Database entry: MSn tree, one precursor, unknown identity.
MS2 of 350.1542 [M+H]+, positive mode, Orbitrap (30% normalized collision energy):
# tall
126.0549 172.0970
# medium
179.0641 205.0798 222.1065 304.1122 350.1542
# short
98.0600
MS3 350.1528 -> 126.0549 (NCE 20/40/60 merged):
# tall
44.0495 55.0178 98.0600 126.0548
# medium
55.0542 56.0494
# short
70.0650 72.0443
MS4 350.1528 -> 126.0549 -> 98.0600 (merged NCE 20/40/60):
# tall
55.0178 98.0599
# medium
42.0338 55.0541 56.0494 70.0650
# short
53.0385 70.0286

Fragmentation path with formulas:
C17H24N3O3S+ -(C11H16N2OS)-> C6H8NO2+ -(CO)-> C5H8NO+
Q: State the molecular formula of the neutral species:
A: C17H23N3O3S
Q: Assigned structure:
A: CCOC(=O)CCC(=O)NCCn1nc(C)c(-c2ccsc2)c1C
